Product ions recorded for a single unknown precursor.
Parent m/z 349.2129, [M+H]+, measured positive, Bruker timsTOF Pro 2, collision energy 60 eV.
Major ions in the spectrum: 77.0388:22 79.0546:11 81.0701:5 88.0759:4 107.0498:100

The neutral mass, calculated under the [M+H]+ assumption, is 349.2129 - 1.0073 = 348.2056 Da.
Taking C19H28N2O4 from the 31 candidates at 10 ppm (+2.1 ppm error, RDBE 7).
Interpretation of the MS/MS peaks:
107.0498 C7H7O+, loss of C12H22N2O3
88.0759 C4H10NO+, loss of C15H19NO3
81.0701 C6H9+, loss of C13H20N2O4
79.0546 C6H7+, loss of C13H22N2O4
77.0388 C6H5+, loss of C13H24N2O4; phenyl
It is 2-[(4-hydroxycyclohexyl)[(3-hydroxyphenyl)methyl]amino]-1-(morpholin-4-yl)ethan-1-one, C19H28N2O4; SMILES string O=C(CN(Cc1cccc(O)c1)C1CCC(O)CC1)N1CCOCC1.
